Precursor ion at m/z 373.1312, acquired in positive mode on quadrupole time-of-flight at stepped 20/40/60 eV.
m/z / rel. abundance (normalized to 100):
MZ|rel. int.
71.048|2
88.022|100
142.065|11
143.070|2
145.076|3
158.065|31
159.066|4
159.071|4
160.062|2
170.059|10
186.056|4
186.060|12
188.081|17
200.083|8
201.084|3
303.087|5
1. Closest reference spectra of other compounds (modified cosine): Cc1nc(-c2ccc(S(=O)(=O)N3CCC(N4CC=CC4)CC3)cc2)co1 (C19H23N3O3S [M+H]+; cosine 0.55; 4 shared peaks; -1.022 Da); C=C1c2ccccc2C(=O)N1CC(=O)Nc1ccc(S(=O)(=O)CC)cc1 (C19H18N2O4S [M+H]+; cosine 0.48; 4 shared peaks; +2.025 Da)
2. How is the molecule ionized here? [M+H]+
3. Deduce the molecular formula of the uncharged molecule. C18H20N4O3S
4. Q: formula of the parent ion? C18H21N4O3S+
5. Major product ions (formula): 200.083 C11H10N3O+; 188.081 C10H10N3O+; 186.060 C8H12NO2S+; 158.065 C7H12NOS+; 145.076 C9H9N2+; 88.022 C3H6NS+
6. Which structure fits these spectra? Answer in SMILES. n1cccnc1Oc1ccc(NC(=O)C2CSCN2C(=O)CCC)cc1
